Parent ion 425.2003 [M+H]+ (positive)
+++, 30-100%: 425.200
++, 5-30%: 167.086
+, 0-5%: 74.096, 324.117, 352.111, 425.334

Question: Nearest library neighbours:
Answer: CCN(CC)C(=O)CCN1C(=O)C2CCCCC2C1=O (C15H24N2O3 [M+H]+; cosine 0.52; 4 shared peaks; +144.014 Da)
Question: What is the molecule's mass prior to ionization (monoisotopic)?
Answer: 424.1933
Question: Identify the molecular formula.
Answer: C23H28N4O2S
Question: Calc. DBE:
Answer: 12
Question: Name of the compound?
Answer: N,N-DIETHYL-1-[5-(3-METHOXYPHENYL)-[1,3]THIAZOLO[5,4-B]PYRIDIN-2-YL]PIPERIDINE-4-CARBOXAMIDE
Question: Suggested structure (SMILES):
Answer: c1c(OC)cccc1-c1ccc2nc(N3CCC(C(=O)N(CC)CC)CC3)sc2n1
Question: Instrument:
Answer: Orbitrap ID-X
Question: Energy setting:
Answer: NCE 20
